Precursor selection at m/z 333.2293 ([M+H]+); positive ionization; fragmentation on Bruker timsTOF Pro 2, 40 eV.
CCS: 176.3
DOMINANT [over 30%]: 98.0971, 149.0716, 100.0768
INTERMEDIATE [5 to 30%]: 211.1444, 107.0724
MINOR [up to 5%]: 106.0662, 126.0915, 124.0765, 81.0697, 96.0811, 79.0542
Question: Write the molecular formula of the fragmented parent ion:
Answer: C18H29N4O2+
Question: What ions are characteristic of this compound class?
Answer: 100.0768 = methylene-morpholinium
Question: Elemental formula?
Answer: C18H28N4O2
Question: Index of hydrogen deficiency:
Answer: 7
Question: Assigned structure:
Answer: c1(CNC(=O)N2CCC(CN3CCOCC3)CC2)cncc(C)c1
